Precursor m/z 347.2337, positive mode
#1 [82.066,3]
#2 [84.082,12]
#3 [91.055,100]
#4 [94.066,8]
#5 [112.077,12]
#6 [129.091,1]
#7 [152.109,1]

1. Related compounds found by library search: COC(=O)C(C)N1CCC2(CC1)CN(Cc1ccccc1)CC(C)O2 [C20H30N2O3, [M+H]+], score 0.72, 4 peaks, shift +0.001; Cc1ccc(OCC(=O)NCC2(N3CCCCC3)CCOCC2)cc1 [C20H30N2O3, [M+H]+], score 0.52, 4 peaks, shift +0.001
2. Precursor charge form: [M+H]+
3. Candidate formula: C20H30N2O3
4. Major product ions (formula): 112.077 C6H10NO+, 94.066 C6H8N+, 91.055 C7H7+, 84.082 C5H10N+, 82.066 C5H8N+
5. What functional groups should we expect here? amide; alcohol; benzene ring; piperidine
6. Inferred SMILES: CC(C)(C)C(=O)N1CCC(C(=O)N(CCO)Cc2ccccc2)CC1
7. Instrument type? Bruker timsTOF Pro 2
8. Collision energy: 60 eV
9. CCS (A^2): 183.4
